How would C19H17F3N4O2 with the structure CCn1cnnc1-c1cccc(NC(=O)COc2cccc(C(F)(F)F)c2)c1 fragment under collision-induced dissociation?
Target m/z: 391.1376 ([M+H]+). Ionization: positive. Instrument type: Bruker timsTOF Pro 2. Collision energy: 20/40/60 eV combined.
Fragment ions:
mz,intensity,formula
173.083,7,
187.105,6,
188.106,12,
201.081,22,
229.109,54,
391.140,100,C19H18F3N4O2+
CCS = 193.1
